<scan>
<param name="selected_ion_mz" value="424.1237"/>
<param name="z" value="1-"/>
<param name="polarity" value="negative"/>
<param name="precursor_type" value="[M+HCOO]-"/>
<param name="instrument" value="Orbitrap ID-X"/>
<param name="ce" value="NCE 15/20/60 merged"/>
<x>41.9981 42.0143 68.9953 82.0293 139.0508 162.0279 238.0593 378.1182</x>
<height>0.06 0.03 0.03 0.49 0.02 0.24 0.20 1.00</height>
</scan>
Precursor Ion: C18H17F3N5O4-
Fragments: 378.1182 C17H15F3N5O2-; 238.0593 C11H7F3N3-; 162.0279 C5H3F3N3-; 82.0293 C4H4NO-; 41.9981 CNO-
Diagnostic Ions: 41.9981 = cyanate
Formula: C17H16F3N5O2
Rdbe: 11
Groups: amide; lactam; aniline nitrogen; benzene ring; pyrimidine; trifluoromethyl
Smiles: O=C1CC(CNC(=O)c2cccc(Nc3nccc(C(F)(F)F)n3)c2)CN1
